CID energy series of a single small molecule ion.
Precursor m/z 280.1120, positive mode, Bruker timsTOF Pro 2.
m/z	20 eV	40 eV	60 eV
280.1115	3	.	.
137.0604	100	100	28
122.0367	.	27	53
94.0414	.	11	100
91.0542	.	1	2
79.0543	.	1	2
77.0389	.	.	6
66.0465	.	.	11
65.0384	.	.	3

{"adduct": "[M+H]+", "fragments": "137.0604 C8H9O2+, 66.0465 C5H6+", "formula": "C13H17N3O2S", "smiles": "CCCc1nnc(NCc2ccc(OC)c(O)c2)s1"}
